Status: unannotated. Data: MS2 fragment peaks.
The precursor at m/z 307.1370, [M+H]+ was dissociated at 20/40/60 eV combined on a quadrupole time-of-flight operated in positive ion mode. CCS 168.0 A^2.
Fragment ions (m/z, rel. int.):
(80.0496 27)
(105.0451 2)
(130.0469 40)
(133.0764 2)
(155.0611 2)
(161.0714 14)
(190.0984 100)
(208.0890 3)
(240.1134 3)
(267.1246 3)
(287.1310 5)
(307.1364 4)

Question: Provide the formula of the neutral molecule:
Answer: C15H16F2N4O
Question: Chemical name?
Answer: 1-[6-({[1-(difluoromethyl)-1H-pyrrol-2-yl]methyl}amino)pyridin-3-yl]pyrrolidin-2-one
Question: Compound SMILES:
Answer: O=C1CCCN1c1ccc(NCc2cccn2C(F)F)nc1
